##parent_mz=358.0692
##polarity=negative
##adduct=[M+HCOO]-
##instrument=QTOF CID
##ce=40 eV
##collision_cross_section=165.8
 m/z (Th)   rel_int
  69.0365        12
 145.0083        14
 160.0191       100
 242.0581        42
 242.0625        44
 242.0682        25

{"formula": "C10H14F3N3O3S", "smiles": "Cn1nccc1S(=O)(=O)N1CCC(O)(C(F)(F)F)CC1"}
